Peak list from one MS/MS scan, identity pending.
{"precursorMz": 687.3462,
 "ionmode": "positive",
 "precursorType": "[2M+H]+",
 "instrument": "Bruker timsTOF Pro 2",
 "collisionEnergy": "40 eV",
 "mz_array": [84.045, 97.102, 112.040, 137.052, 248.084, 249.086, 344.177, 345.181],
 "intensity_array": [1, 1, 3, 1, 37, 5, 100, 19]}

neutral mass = 343.1696
precursor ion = C38H45F2N6O4+
fragments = 344.177 C19H23FN3O2+
formula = C19H22FN3O2
rdbe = 10
groups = lactam; benzene ring; aryl fluoride
name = 1-cycloheptyl-4-[3-(4-fluorophenyl)-1,2,4-oxadiazol-5-yl]pyrrolidin-2-one
smiles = O=C1CC(c2nc(-c3ccc(F)cc3)no2)CN1C1CCCCCC1
